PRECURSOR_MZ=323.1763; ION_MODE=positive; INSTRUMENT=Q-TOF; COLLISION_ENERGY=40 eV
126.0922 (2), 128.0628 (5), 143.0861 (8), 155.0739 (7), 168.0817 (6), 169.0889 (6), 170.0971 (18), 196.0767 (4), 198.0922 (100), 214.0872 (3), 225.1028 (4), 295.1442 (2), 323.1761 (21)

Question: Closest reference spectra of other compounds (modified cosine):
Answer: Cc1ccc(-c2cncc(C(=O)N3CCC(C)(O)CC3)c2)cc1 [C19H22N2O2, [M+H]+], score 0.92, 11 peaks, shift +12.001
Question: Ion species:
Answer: [M+H]+
Question: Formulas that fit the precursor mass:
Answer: C20H22N2O2 (+2.8 ppm), C12H27ClN6S (-5.0 ppm), C15H28FO4P (-5.9 ppm), C13H27FN4S2 (+9.0 ppm); 28 CHNOPSFCl formulas within 10 ppm
Question: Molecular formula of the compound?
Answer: C20H22N2O2
Question: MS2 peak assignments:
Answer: 198.0922 C13H12NO+; 170.0971 C12H12N+; 169.0889 C12H11N+; 168.0817 C12H10N+; 155.0739 C11H9N+
Question: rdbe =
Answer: 11
Question: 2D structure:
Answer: Cc1ccc(-c2cncc(C(=O)N3CCC(O)(C4CC4)C3)c2)cc1
